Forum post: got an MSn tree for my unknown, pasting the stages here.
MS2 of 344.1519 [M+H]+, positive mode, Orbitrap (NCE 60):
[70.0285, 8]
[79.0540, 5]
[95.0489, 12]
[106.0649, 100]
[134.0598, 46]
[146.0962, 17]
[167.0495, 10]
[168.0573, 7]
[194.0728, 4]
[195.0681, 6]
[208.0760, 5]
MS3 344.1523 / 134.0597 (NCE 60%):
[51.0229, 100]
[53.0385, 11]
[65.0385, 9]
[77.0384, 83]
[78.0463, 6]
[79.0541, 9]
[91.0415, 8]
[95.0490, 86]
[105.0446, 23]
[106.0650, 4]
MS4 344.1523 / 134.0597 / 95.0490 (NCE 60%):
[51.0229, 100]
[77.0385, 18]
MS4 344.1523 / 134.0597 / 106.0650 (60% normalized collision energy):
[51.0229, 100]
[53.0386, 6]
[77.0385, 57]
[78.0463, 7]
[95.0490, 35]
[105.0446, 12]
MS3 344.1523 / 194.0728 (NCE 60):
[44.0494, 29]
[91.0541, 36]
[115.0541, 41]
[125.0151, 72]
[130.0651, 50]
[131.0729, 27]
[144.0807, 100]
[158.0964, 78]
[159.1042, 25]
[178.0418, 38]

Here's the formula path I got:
C19H23ClN3O+, minus C11H15ClN2 gives C8H8NO+, minus C2HN gives C6H7O+
C19H23ClN3O+, minus C11H15ClN2 gives C8H8NO+, minus CO gives C7H8N+
C19H23ClN3O+, minus C8H10N2O gives C11H13ClN+
FORMULA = C19H22ClN3O
SMILES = C(=O)(N1CCN(c2ccc(C)c(Cl)c2)CC1)N(C)c1ccccc1
